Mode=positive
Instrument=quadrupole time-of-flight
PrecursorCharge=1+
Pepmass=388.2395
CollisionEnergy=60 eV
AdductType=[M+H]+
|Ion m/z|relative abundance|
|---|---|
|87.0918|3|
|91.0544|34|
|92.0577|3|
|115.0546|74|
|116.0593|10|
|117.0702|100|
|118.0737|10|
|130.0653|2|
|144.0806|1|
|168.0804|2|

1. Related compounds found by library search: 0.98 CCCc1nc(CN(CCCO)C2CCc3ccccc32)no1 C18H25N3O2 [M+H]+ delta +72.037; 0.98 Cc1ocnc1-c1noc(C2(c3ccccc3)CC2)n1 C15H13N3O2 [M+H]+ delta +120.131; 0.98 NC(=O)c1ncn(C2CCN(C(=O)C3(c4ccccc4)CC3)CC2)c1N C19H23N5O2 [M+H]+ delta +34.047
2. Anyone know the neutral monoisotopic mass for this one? 387.2311
3. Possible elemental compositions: C25H29N3O (+3.0 ppm), C12H31F2N9OS (-4.7 ppm), C18H26FN9 (+7.0 ppm), C19H31F6N (-9.9 ppm); 45 CHNOPSFCl formulas within 10 ppm
4. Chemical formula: C25H29N3O
5. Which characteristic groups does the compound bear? amide, tertiary amine, benzene ring, indole, piperazine
6. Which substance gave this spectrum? 4-(1H-indol-3-yl)-1-[4-(3-phenylprop-2-en-1-yl)piperazin-1-yl]butan-1-one
7. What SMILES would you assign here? O=C(CCCc1c[nH]c2ccccc12)N1CCN(CC=Cc2ccccc2)CC1
